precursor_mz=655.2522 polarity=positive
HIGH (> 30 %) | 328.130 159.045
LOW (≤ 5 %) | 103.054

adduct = [2M+H]+
formula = C17H17N3O4
smiles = Cc1nc(C2COCCN2C(=O)c2c(C)oc3ccccc23)no1
instrument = Bruker timsTOF Pro 2
collision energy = 20/40/60 eV combined
ccs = 242.2
